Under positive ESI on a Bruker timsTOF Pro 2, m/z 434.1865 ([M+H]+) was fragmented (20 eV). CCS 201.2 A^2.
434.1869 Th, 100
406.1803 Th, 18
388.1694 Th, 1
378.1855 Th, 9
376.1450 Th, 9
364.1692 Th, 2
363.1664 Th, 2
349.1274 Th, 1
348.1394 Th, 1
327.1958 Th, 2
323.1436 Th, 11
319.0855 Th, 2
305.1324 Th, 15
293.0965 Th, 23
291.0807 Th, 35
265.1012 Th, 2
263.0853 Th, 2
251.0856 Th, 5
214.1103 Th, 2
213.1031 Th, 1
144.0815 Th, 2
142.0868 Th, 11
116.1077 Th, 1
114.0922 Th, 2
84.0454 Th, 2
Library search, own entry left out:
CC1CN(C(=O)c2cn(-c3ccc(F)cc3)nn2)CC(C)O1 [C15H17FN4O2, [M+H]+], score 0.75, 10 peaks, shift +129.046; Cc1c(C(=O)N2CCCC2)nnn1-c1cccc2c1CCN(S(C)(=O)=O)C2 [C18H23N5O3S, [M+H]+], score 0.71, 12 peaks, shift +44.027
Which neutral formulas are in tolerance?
C20H27N5O4S (+2.0 ppm), C18H29F5NO3P (-3.0 ppm), C20H28ClN7S (-5.4 ppm), C17H35Cl2FN3O2P (-8.3 ppm); 152 CHNOPSFCl formulas within 10 ppm
What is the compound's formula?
C20H27N5O4S
Translate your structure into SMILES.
Cc1c(C(=O)N2CC(C)OC(C)C2)nnn1-c1cccc2c1CCN(S(C)(=O)=O)C2
